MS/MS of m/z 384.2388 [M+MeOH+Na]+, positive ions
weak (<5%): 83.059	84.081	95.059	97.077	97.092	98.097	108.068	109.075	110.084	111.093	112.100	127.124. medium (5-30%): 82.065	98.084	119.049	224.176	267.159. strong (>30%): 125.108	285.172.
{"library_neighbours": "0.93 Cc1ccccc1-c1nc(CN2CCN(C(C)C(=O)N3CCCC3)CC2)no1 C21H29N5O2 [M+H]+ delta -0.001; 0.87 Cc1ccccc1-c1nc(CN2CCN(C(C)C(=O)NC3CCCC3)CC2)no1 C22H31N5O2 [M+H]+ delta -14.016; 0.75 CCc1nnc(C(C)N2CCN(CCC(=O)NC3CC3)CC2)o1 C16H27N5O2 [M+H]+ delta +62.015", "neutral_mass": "329.2216", "formula": "C18H27N5O", "diagnostic_ions": "84.081 = tetrahydropyridinium (piperidine type)", "smiles": "Cc1cc(C(=O)N2CCC(CN(C)C)CC2)c2c(C)nn(C)c2n1", "instrument": "Bruker timsTOF Pro 2", "collision_energy": "40 eV", "ccs": "277.1"}
